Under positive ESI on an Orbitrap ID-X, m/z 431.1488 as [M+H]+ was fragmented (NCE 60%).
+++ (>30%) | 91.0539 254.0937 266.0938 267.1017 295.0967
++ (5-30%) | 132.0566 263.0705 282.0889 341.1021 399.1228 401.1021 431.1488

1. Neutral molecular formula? C26H22O6
2. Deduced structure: COc1ccccc1-c1c(C)oc2cc(OCC(=O)OCc3ccccc3)ccc2c1=O
